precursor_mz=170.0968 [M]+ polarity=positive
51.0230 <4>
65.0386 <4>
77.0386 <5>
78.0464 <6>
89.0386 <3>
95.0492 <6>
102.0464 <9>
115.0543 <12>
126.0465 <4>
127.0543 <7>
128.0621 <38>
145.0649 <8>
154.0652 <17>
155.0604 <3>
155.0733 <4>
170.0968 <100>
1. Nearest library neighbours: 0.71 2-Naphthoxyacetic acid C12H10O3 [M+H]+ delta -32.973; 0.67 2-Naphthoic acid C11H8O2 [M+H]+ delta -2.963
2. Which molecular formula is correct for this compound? C12H12N+
3. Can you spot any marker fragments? 77.0386 = phenyl
4. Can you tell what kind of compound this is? Pyridines and derivatives / Phenylpyridines
5. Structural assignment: c1cccc(-c2cc[n+](C)cc2)c1
6. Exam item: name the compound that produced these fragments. Cyperquat
7. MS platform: Orbitrap ID-X, MSn scans merged into one pseudo-MS2
8. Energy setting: NCE 20/40/60/75 merged
